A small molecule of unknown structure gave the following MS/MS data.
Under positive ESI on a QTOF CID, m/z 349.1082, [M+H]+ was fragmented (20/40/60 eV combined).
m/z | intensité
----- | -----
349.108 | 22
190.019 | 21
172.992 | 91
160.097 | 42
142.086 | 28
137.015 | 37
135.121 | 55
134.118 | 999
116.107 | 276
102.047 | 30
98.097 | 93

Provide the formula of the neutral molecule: C15H22Cl2N2O3
Molecular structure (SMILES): CC(O)CN(C(=O)NC(C)c1cc(Cl)ccc1Cl)C(C)CO
